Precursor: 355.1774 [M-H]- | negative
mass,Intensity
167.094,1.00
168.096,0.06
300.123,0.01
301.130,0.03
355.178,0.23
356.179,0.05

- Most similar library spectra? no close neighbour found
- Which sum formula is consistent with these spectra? C19H24N4O3
- Detected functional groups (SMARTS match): amide; methoxy; benzene ring; pyrrolidine
- Translate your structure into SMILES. O(C)C1CN(C(=O)Cc2cccc(OCC=CC)c2)CC1c1c[nH]nn1
- Instrument: Bruker timsTOF Pro 2
- Which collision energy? 20 eV
- CCS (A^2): 187.5
